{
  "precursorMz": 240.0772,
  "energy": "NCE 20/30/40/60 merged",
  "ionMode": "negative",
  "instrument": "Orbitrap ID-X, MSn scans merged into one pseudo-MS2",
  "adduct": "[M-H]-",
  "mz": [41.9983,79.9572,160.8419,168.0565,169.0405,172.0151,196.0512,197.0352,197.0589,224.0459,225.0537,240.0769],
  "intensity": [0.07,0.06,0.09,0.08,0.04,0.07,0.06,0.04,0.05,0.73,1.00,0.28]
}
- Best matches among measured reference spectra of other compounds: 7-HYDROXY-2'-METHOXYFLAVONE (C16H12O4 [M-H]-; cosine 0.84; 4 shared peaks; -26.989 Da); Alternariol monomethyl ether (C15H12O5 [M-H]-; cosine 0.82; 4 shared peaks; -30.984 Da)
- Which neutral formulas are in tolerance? C8H12ClN7 (+0.9 ppm), C13H11N3O2 (-2.7 ppm), C8H11F4N3O (+2.7 ppm); 5 CHNOPSFCl formulas within 5 ppm
- State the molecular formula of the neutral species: C13H11N3O2
- How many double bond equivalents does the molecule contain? 10
- Class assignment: Indoles and derivatives / Indolines
- Please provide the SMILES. COc1ccc2c(c1)C(=Cc1cnc[nH]1)C(=O)N2
